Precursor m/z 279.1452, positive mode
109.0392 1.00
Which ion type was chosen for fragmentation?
[M+H]+
Molecular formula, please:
C13H18N4O3
Peak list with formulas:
109.0392 C5H5N2O+
Substructures:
amide; imide; pyrazole
Please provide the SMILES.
CCCN(C(=O)c1cnn(C)c1)C1CC(=O)N(C)C1=O
Instrument:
Orbitrap ID-X
CE:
15% (normalized)
